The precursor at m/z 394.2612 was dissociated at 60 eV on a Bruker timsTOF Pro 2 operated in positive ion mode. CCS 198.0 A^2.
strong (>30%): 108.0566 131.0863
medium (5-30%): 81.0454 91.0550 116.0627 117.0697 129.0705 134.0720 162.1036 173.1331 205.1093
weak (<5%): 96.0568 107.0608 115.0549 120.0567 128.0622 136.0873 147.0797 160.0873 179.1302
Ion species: [M+H]+
Determine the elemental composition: C23H31N5O
Annotated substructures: aniline nitrogen; urea; benzene ring; piperidine
Deduced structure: CC(C)c1ccc2c(c1)C(NC(=O)NC1CCN(c3cccnn3)CC1)CCC2
